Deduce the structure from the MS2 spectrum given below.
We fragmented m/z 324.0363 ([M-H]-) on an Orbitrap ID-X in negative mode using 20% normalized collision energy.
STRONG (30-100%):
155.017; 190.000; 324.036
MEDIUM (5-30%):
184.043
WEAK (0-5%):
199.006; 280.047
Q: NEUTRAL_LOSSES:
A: CO2 (carbon dioxide) to 280.047
Q: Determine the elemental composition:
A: C14H15NO4S2
Q: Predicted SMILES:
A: Cc1ccc(C(=O)O)cc1S(=O)(=O)N(C)Cc1cccs1
